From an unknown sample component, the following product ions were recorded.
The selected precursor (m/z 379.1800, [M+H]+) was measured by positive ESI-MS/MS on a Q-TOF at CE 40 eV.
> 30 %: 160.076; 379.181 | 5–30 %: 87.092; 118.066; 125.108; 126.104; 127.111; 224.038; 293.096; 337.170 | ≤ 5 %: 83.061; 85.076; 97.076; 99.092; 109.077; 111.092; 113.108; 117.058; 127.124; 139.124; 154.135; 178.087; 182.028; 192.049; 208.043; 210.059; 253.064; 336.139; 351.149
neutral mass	378.1726
precursor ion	C18H27N4O3S+
fragments	224.038 C10H10NO3S+, 160.076 C10H10NO+, 118.066 C8H8N+
formula	C18H26N4O3S
smiles	C1CN(C2CCN(S(=O)(=O)c3ccc4c(c3)N(C(C)=O)CC4)C2)CCN1
